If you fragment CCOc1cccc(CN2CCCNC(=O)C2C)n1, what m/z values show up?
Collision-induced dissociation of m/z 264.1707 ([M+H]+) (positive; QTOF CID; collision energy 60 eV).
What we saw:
* 77.0392,9 = C6H5+
* 78.0343,4 = C5H4N+
* 80.0500,100 = C5H6N+
* 81.0342,20 = C5H5O+
* 91.0422,4 = C6H5N+
* 91.0549,8
* 108.0449,39 = C6H6NO+
* 136.0761,8 = C8H10NO+
Collision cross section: 160.1
